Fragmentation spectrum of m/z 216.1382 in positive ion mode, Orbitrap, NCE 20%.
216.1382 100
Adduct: [M+H]+
Neutral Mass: 215.1310
Candidate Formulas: C14H17NO (-0.4 ppm)
Formula: C14H17NO
